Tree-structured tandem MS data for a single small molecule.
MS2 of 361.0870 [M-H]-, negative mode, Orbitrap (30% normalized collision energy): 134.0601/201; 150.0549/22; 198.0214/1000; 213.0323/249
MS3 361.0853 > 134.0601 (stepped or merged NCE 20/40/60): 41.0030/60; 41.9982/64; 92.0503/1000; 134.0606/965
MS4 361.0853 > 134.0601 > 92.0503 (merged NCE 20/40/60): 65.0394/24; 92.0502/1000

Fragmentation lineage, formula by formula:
C17H17N2O5S- -(C9H9NO4S)-> C8H8NO- -(C2H2O)-> C6H6N-
Question: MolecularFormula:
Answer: C17H18N2O5S
Question: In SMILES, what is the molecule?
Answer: CC(=O)Nc1ccc(S(=O)(=O)NC(Cc2ccccc2)C(=O)O)cc1
